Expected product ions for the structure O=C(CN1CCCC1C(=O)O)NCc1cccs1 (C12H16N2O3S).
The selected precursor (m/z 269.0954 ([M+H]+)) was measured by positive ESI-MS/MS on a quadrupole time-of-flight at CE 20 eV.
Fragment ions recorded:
| m/z | rel. int. |
|---|---|
| 97.011 | 661 |
| 100.076 | 73 |
| 128.071 | 713 |
| 171.077 | 87 |
| 223.090 | 999 |
| 269.096 | 191 |
